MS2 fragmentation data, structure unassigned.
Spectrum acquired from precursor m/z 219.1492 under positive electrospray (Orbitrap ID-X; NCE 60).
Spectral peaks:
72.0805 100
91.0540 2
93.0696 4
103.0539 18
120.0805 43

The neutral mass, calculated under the [M+H]+ assumption, is 219.1492 - 1.0073 = 218.1419 Da.
We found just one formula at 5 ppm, C13H18N2O, with 0.0 ppm error and RDBE 6.
Annotated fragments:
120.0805 C8H10N+, loss of C5H9NO; phenylalanine immonium
103.0539 C8H7+, loss of C5H12N2O
93.0696 C7H9+, loss of C6H10N2O
72.0805 C4H10N+, loss of C9H9NO
Substructure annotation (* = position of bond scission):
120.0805 *NC(*)Cc1ccccc1
103.0539 *C(*)Cc1ccccc1
93.0696 *Cc1ccccc1
72.0805 *N(C)C(*)(C)C
Formula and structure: C13H18N2O; CN1C(=O)C(Cc2ccccc2)NC1(C)C
